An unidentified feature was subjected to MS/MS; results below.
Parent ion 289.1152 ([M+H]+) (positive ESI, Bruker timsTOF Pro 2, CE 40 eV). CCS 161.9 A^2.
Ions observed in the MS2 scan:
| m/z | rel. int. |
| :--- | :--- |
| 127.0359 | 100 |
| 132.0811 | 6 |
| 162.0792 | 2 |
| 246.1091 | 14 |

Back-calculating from [M+H]+, 289.1152 - 1.0073 yields a neutral mass of 288.1079 Da.
Within 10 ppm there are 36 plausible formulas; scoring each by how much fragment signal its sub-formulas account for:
C11H12N8O2 -1.4 ppm, 100%
C16H14F2N2O +1.7 ppm, 100%
C10H16N4O6 +3.3 ppm, 100%
In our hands C16H14F2N2O and C11H12N8O2 covered the product ions equally; we went with C16H14F2N2O (+1.7 ppm, RDBE 10).
Explaining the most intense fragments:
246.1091 C15H14F2N+, loss of isocyanic acid (CHNO)
132.0811 C9H10N+, loss of C7H5F2NO
127.0359 C7H5F2+, loss of C9H10N2O
Observed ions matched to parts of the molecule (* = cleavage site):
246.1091 *CCc1ccc(NCc2c(F)cccc2F)cc1*
127.0359 *Cc1c(F)cccc1F
The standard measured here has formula C16H14F2N2O and structure O=C1NCCc2ccc(NCc3c(F)cccc3F)cc21.
